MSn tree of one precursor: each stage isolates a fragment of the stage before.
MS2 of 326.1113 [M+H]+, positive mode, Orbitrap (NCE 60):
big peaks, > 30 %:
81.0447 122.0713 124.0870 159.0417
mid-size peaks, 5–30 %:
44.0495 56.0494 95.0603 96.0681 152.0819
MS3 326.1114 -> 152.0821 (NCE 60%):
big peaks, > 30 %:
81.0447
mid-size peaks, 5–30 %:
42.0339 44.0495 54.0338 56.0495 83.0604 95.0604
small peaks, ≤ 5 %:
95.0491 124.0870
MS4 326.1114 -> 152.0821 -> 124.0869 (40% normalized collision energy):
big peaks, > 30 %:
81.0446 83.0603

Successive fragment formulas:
C15H15F3N3O2+ -(C8H5F3O)-> C7H10N3O+ -(CO)-> C6H10N3+
Formula	C15H14F3N3O2
Smiles	O=C(C(O)c1cccc(C(F)(F)F)c1)N1CCn2ccnc2C1
